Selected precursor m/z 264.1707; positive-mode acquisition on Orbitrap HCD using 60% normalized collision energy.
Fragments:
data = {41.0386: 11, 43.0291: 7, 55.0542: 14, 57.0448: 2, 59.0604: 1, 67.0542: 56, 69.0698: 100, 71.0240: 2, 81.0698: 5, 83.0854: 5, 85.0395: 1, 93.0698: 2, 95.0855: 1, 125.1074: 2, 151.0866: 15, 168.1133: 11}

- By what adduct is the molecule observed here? [M+H]+
- Precursor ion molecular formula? C14H22N3O2+
- Based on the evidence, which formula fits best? C14H21N3O2
- Structural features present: amide
- Structure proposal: O=C(Nc1nnc(CC2CCCC2)o1)C1CCCC1
